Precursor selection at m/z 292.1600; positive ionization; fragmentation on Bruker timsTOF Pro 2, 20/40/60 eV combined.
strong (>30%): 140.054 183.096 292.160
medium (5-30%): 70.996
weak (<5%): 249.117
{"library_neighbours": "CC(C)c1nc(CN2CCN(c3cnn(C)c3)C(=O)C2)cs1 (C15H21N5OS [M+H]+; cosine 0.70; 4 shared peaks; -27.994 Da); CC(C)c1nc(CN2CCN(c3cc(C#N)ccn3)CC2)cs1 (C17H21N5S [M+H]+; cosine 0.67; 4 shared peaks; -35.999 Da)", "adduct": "[M+H]+", "neutral_mass": "291.1518", "formula": "C14H21N5S", "fragments": "249.117 C12H17N4S+; 183.096 C9H15N2S+; 140.054 C7H10NS+", "smiles": "n1nc2n(c1CN(C)Cc1csc(C(C)C)n1)CCC2"}
